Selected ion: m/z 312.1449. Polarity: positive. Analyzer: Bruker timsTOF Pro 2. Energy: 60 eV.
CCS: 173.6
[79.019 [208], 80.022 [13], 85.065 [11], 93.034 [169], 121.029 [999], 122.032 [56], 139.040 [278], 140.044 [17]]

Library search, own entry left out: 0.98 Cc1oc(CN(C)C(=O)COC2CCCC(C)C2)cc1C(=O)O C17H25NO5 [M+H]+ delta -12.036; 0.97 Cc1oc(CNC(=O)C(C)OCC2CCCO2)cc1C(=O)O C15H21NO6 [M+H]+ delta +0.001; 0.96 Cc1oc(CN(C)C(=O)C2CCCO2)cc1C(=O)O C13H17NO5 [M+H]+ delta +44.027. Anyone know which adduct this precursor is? [M+H]+. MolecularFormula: C15H21NO6. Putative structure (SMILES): Cc1oc(CN(C)C(=O)COCC2CCCO2)cc1C(=O)O.
